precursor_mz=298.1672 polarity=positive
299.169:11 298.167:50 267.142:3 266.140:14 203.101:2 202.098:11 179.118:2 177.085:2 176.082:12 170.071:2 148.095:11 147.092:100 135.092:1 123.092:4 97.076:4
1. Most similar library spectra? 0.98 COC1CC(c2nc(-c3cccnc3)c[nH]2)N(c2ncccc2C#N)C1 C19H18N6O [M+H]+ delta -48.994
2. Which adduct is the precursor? [M+H]+
3. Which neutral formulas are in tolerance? C15H24ClN3O (-2.9 ppm), C16H19N5O (+3.2 ppm), C16H27NS2 (+4.8 ppm); 19 CHNOPSFCl formulas within 10 ppm
4. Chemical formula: C16H19N5O
5. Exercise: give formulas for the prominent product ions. 266.140 C15H16N5+, 202.098 C11H12N3O+, 176.082 C9H10N3O+, 147.092 C9H11N2+, 123.092 C7H11N2+
6. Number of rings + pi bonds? 10
7. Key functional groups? methoxy, nitrile, pyridine, pyrrolidine, imidazole
8. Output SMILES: COC1CC(c2nc(C)c(C)[nH]2)N(c2ncccc2C#N)C1
9. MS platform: Bruker timsTOF Pro 2
10. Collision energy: 20 eV
11. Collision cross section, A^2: 168.5
